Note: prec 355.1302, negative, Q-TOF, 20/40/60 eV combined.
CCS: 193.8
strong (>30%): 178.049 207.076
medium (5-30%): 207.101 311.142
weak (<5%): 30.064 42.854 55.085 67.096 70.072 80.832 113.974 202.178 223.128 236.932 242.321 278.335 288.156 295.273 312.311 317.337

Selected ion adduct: [M-H]-. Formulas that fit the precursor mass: C19H20N2O5 (+0.7 ppm), C15H26ClFO6 (-7.6 ppm), C12H20F4N6S (-8.9 ppm); 84 CHNOPSFCl formulas within 10 ppm. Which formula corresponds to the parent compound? C19H20N2O5. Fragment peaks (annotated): 207.076 C10H11N2O3-, 178.049 C9H8NO3-. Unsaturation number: 11. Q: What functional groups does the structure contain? carboxylic acid; amide; lactam; benzene ring; furan. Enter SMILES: O=C(O)c1ccc(CNC(=O)C2CC(=O)N(CCc3ccccc3)C2)o1. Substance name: 5-({[5-oxo-1-(2-phenylethyl)pyrrolidin-3-yl]formamido}methyl)furan-2-carboxylic acid.
